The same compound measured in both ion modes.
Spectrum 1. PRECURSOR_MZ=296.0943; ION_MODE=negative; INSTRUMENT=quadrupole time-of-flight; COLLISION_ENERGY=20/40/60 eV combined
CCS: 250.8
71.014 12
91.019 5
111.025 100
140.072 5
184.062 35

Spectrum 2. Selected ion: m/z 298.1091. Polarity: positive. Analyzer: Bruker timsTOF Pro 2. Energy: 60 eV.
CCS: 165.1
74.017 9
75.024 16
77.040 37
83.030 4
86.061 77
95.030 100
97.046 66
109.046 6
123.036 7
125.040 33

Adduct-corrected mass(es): 297.1016 from 296.0943 as [M-H]-, 297.1018 from 298.1091 as [M+H]+.
Elemental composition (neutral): C14H16FNO5
For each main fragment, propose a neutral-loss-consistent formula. from the [M-H]- precursor, 184.062 C8H10NO4-; 140.072 C7H10NO2-; 111.025 C6H4FO-; 91.019 C6H3O-; 71.014 C3H3O2-
Identify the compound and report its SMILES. O=C(O)C1COCCN1C(=O)CCOc1ccccc1F
